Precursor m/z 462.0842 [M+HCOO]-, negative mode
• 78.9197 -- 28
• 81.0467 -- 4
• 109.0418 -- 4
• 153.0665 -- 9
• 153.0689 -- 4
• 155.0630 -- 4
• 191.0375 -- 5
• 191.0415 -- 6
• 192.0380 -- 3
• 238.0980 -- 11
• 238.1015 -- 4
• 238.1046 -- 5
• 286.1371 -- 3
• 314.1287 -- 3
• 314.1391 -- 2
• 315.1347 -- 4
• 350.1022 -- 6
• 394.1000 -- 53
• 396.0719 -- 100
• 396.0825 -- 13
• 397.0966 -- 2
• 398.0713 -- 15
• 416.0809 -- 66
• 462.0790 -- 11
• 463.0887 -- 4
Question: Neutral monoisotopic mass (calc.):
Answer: 417.0863
Question: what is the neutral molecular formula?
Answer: C17H22BrF2N3O2
Question: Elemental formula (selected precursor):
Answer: C18H23BrF2N3O4-
Question: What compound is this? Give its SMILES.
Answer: FC(F)CN1CCOCC1C(=O)NC1CCN(c2ccccc2Br)C1
Question: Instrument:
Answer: Bruker timsTOF Pro 2
Question: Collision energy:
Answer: 20/40/60 eV combined
Question: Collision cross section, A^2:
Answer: 196.3
